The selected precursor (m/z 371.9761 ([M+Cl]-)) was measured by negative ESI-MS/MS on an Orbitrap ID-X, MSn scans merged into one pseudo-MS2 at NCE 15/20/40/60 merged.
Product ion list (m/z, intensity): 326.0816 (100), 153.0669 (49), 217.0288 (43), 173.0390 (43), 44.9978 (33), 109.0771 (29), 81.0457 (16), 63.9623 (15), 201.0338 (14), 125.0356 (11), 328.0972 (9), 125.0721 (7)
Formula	C13H12BrN3O3
Smiles	O=C(NCCNC(=O)c1ccc(Br)o1)c1cccnc1
